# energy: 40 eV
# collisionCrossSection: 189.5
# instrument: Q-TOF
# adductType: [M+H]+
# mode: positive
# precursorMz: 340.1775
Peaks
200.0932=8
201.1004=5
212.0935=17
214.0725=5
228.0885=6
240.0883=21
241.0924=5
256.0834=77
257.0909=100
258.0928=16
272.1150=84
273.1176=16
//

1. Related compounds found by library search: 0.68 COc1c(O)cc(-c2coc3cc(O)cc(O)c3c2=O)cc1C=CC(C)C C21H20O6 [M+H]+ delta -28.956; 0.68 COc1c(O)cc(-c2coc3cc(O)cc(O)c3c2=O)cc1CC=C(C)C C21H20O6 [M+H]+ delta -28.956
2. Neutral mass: 339.1695
3. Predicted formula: C18H21N5O2
4. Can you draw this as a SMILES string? COc1ccc(Nc2ncnc3c2ncn3C)cc1OC1CCCC1
5. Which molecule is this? N-[3-(cyclopentyloxy)-4-methoxyphenyl]-9-methyl-9H-purin-6-amine
